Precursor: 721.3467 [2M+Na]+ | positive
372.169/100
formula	C21H23N3O2
instrument	Bruker timsTOF Pro 2
collision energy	60 eV
ccs	278.2
